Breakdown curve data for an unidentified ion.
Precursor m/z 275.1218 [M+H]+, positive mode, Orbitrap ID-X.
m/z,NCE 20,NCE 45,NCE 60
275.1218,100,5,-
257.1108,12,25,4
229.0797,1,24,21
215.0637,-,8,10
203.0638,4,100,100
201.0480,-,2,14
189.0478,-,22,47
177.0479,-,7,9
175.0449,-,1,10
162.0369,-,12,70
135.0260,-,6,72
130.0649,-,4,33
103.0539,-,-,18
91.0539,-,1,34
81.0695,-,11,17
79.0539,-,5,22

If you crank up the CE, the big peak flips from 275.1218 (C15H19N2OS+) to 203.0638 (C11H11N2S+).
- Best-fit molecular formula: C15H18N2OS
- SMILES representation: OC1CCCN(c2ncc(-c3ccccc3)s2)CC1
